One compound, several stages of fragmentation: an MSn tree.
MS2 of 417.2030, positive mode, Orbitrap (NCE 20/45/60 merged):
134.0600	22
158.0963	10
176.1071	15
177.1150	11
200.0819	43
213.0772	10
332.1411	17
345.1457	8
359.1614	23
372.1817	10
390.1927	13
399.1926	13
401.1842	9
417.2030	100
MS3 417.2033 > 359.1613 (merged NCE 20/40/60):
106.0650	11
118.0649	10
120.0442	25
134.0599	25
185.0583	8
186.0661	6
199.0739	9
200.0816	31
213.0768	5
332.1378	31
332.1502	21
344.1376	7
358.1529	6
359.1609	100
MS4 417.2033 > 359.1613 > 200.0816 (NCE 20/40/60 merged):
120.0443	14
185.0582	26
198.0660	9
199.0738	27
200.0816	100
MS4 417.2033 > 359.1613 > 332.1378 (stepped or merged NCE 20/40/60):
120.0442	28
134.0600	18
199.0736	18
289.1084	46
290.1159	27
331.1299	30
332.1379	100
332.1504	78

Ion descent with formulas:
C23H25N6O2+ -(C3H6O)-> C20H19N6O+ -(C2H3)-> C18H16N6O+
Precursor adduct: [M+H]+. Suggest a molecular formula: C23H24N6O2. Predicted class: Piperidines / Phenylpiperidines. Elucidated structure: CN1c2ccccc2C(=O)Nc2cnc(Nc3ccc(N4CCC(O)CC4)cc3)nc21. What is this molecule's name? XMD16-5.
